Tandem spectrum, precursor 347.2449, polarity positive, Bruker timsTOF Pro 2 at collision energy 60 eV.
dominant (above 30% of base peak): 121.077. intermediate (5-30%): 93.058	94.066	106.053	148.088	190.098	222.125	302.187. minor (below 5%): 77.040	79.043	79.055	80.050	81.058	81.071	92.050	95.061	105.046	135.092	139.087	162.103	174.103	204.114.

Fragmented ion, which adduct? [M+H]+. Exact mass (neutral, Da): 346.2369. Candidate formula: C19H30N4O2. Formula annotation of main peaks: 302.187 C17H24N3O2+, 222.125 C11H16N3O2+, 190.098 C10H12N3O+, 148.088 C8H10N3+, 121.077 C7H9N2+, 106.053 C6H6N2+, 94.066 C6H8N+, 93.058 C6H7N+. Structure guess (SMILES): CN(C)CC1COC2(CCCC2)CN1C(=O)c1cc(N(C)C)ccn1. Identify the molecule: 2-{8-[(dimethylamino)methyl]-6-oxa-9-azaspiro[4.5]decane-9-carbonyl}-N,N-dimethylpyridin-4-amine.
